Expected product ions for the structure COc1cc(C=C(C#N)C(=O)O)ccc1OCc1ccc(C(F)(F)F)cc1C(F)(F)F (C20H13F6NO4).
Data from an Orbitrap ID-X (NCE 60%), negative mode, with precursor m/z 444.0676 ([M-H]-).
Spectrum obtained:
213.0137	100	C8H3F6-
144.0451	93	C9H6NO-
172.0400	39	C10H6NO2-
193.0075	29	C8H2F5-
160.0399	18	C9H6NO2-
159.0321	16	C9H5NO2-
128.0501	13	C9H6N-
173.0014	11	C8HF4-
158.0607	10	C10H8NO-
257.0035	4
157.0164	3	C9H3NO2-
231.0244	3
